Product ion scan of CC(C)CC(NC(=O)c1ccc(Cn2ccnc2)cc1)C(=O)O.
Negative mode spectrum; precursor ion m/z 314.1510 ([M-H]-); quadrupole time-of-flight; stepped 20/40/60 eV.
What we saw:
67.0311 476 C3H3N2-
156.0690 62 C10H8N2-
157.0773 464 C10H9N2-
202.1244 231 C13H16NO-
270.1616 999 C16H20N3O-
314.1517 709 C17H20N3O3-
CCS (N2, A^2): 188.8
